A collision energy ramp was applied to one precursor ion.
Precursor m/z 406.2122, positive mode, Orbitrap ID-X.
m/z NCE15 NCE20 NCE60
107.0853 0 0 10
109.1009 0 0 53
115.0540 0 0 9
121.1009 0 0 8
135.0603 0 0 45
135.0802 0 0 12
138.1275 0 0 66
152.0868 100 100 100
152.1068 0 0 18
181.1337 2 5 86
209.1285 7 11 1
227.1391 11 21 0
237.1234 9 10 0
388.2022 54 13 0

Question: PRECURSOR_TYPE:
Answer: [M+H]+
Question: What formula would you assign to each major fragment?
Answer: 388.2022 C21H27FN3O3+; 209.1285 C11H17N2O2+; 181.1337 C10H17N2O+; 152.1068 C9H14NO+; 152.0868 C9H11FN+; 138.1275 C9H16N+; 135.0802 C9H11O+; 135.0603 C9H8F+
Question: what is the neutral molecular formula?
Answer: C21H28FN3O4
Question: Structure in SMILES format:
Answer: CC1CC(C)CC2(C1)NC(=O)N(CC(=O)NC(C)C(O)c1ccc(F)cc1)C2=O
